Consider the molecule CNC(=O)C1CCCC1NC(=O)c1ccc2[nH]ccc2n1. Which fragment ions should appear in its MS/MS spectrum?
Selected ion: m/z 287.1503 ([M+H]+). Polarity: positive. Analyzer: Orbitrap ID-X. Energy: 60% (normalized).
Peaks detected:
strong (>30%): 67.054 95.049 135.055
medium (5-30%): 65.038 117.045 144.055 163.050
weak (<5%): 58.029
